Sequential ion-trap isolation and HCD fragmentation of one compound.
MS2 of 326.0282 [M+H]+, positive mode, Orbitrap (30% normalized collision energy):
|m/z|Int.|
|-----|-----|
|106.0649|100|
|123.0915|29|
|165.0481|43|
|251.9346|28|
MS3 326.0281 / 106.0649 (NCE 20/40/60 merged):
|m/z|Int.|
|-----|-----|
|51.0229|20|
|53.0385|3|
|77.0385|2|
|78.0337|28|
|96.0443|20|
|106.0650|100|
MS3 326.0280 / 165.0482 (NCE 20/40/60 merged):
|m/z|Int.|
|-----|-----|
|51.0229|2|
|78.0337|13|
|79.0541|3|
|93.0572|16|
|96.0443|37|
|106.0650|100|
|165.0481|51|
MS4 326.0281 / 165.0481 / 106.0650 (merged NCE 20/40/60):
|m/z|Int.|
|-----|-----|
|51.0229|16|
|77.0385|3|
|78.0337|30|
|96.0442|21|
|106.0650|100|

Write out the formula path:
C14H14Cl2N3S+, minus C7H6Cl2N2S gives C7H8N+
C14H14Cl2N3S+, minus C6H5Cl2N gives C8H9N2S+, minus CHNS gives C7H8N+
FORMULA	C14H13Cl2N3S
SMILES	S=C(NCCc1ccccn1)Nc1ccc(Cl)c(Cl)c1
NAME	N-(3,4-dichlorophenyl)-N'-[2-(2-pyridinyl)ethyl]thiourea
